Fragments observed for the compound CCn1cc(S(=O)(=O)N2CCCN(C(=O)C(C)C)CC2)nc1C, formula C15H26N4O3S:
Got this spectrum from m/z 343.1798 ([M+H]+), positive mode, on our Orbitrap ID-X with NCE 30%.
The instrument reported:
(111.0913,17.8) C6H11N2+ | (121.0644,5.2) C8H9O+ | (132.0804,5.7) | (163.0534,4.5) C5H11N2O2S+ | (273.1381,100.0) C11H21N4O2S+.
